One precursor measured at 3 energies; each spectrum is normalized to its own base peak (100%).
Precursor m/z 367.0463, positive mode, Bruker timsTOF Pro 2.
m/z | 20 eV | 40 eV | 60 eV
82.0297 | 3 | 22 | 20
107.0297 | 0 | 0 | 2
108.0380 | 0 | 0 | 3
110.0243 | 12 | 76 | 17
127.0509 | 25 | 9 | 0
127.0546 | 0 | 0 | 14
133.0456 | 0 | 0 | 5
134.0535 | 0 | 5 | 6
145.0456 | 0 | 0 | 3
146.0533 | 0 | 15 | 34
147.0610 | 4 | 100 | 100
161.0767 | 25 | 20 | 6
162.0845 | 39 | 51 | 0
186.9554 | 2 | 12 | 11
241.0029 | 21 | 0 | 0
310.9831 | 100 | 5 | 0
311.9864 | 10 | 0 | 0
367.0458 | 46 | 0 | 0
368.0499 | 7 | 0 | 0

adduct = [M+H]+
formula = C16H16BrFN2O2
smiles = Cc1cc(C(=O)NC(CC2CC2)c2cc(F)cc(Br)c2)on1
